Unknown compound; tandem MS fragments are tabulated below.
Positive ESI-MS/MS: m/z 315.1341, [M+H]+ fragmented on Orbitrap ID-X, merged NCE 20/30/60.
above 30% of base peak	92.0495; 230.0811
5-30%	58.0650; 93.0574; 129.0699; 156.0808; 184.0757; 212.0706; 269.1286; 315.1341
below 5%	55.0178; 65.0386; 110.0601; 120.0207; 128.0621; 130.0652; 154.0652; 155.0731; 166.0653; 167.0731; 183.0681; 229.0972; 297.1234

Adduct [M+H]+ -> M = 315.1341 - 1.0073 = 314.1268 Da
24 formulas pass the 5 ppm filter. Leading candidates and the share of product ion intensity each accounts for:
C8H20FN6O4P +0.2 ppm, 73%
C17H18N2O4 +0.5 ppm, 100%
C15H20F2N2OS +1.2 ppm, 85%
C18H14N6 -3.7 ppm, 49%
C11H19N6O3P +3.8 ppm, 95%
Top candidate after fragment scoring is C17H18N2O4 at +0.5 ppm with RDBE 10.
MS2 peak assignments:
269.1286 C16H17N2O2+, loss of formic acid (or H2O + CO) (CH2O2)
212.0706 C13H10NO2+, loss of C4H9NO2
184.0757 C12H10NO+, loss of C5H9NO3
156.0808 C11H10N+, loss of C6H9NO4
154.0652 C11H8N+, loss of C6H11NO4
93.0574 C6H7N+, loss of C11H12NO4
92.0495 C6H6N+, loss of C11H13NO4
65.0386 C5H5+, loss of C12H14N2O4
58.0650 C3H8N+, loss of C14H11NO4
Likely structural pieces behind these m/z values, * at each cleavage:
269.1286 *C(C)(C)NC(=O)c1cccc(OCc2cccnc2)c1
212.0706 *C(=O)c1cccc(OCc2cccnc2)c1
184.0757 *c1cccc(OCc2cccnc2)c1
93.0574 *Cc1cccnc1
Solution: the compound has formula C17H18N2O4 and SMILES CC(C)(NC(=O)c1cccc(OCc2cccnc2)c1)C(=O)O.
